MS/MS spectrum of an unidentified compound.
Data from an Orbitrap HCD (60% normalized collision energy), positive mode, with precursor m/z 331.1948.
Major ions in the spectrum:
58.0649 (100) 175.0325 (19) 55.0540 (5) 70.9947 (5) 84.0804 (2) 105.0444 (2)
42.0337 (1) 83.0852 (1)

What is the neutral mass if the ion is [M+H]+? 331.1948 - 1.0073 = 330.1875 Da.
14 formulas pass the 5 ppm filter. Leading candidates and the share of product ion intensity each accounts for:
C10H22N10O3 -0.3 ppm, 96%
C16H28FN2O2P +0.8 ppm, 96%
C18H26N4S -0.9 ppm, 100%
C12H25F3N4O3 -1.1 ppm, 95%
Highest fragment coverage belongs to C18H26N4S, which deviates by -0.9 ppm and has RDBE 8.
Product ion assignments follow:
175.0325 C9H7N2S+, loss of C9H20N2
58.0649 C3H8N+, loss of C15H19N3S
55.0540 C4H7+, loss of C14H20N4S
Cleaved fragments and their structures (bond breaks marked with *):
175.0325 *Cc1csc(-c2ccccn2)n1
Compound: CC1(C)CC(NCc2csc(-c3ccccn3)n2)CC(C)(C)N1; Formula: C18H26N4S
